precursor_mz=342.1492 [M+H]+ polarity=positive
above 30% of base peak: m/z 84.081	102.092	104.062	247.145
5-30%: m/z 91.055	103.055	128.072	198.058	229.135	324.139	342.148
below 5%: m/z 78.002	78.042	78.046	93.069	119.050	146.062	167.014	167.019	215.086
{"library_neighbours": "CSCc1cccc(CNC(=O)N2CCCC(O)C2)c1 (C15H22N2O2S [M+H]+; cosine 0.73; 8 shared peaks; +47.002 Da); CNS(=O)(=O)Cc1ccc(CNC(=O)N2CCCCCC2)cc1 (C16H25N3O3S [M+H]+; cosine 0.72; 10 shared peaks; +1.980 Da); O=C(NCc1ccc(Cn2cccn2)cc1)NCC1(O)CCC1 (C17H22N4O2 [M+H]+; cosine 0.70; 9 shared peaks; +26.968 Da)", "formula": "C15H23N3O4S", "fragments": "324.139 C15H22N3O3S+; 247.145 C14H19N2O2+; 198.058 C9H12NO2S+; 128.072 C6H10NO2+; 104.062 C8H8+; 103.055 C8H7+; 102.092 C5H12NO+; 84.081 C5H10N+", "rdbe": "6", "smiles": "CNS(=O)(=O)Cc1ccc(CNC(=O)N2CCC(O)CC2)cc1", "instrument": "Bruker timsTOF Pro 2", "collision_energy": "stepped 20/40/60 eV"}
